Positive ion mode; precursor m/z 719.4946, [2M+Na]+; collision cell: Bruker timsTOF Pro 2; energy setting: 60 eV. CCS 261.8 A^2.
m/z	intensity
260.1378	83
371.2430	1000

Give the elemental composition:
C19H32N4O2
Peak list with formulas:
260.1378 C12H19N3NaO2+
What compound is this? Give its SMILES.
O=C(NCCN1CCN(C(=O)C2CCC2)CC1)N1CC2CCCC2C1
